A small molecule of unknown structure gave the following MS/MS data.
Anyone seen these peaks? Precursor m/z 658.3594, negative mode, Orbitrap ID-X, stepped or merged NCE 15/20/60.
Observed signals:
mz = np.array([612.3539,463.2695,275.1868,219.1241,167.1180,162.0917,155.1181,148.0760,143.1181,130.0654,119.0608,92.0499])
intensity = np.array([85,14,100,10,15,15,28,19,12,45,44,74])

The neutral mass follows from [M+HCOO]- as 658.3594 - 44.9982 = 613.3612 Da.
Q: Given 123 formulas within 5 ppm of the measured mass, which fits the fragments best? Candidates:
C29H49F6N5S -0.1 ppm, 82%
C37H48FN5S -0.4 ppm, 82%
C30H48N9O3P -0.9 ppm, 82%
C36H47N5O4 -2.6 ppm, 82%
Parsimony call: C36H47N5O4 (-2.6 ppm, RDBE 16) beats C29H49F6N5S, which covers the fragments equally but needs more heteroatom kinds.
Fragment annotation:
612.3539 C36H46N5O4-, loss of formic acid from the adduct (CH2O2)
162.0917 C10H12NO-, loss of C27H36N4O5
155.1181 C8H15N2O-, loss of C29H33N3O5
148.0760 C9H10NO-, loss of C28H38N4O5
130.0654 C9H8N-, loss of C28H40N4O6
119.0608 C7H7N2-, loss of C30H41N3O6
92.0499 C6H6N-, loss of C31H42N4O6
Verdict: indinavir, formula C36H47N5O4, SMILES CC(C)(C)NC(=O)C1CN(Cc2cccnc2)CCN1CC(O)CC(Cc1ccccc1)C(=O)NC1c2ccccc2CC1O.
